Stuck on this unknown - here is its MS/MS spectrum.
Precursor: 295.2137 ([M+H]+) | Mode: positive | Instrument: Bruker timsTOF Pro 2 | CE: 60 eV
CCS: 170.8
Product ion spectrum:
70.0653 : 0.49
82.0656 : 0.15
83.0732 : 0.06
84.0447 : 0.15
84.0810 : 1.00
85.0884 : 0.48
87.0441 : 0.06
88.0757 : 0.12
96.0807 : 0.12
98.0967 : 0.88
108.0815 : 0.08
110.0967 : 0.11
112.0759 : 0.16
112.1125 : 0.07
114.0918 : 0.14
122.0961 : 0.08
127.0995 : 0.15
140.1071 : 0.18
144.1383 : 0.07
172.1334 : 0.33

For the [M+H]+ case the neutral comes to 295.2137 - 1.0073 = 294.2064 Da.
The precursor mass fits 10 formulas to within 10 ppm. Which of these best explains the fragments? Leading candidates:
C12H27FN4O3 -1.0 ppm, 68%
C13H31N2O3P -2.7 ppm, 69%
C15H26N4O2 +2.9 ppm, 87%
C8H23FN10O +8.1 ppm, 77%
Best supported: C15H26N4O2, mass error +2.9 ppm, RDBE 5.
Peak-by-peak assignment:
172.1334 C9H18NO2+, loss of C6H9N3
140.1071 C8H14NO+, loss of C7H13N3O
112.0759 C6H10NO+, loss of C9H17N3O
98.0967 C6H12N+, loss of C9H15N3O2
85.0884 C5H11N+, loss of C10H16N3O2
84.0810 C5H10N+, loss of C10H17N3O2
84.0447 C4H6NO+, loss of C11H21N3O
82.0656 C5H8N+, loss of C10H19N3O2
70.0653 C4H8N+, loss of C11H19N3O2
Formula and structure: C15H26N4O2; C(OC)C1CN(Cc2nnc3n2CCCC3)CC(C)(C)O1
